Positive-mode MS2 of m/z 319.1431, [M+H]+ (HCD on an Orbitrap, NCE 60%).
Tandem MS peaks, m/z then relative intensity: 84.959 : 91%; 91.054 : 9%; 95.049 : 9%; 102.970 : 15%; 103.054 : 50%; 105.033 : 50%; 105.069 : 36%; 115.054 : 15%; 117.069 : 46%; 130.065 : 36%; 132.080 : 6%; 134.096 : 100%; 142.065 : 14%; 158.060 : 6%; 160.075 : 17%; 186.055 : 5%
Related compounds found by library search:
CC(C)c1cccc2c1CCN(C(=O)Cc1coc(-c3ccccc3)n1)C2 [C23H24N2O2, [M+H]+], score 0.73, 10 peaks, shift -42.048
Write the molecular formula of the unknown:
C20H18N2O2
Which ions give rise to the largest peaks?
134.096 C9H12N+, 130.065 C9H8N+, 117.069 C9H9+, 105.069 C8H9+, 103.054 C8H7+
Which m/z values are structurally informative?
91.054 = benzyl/tropylium
Canonical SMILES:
O=C(Cc1cc(-c2ccccc2)on1)N1CCc2ccccc2C1
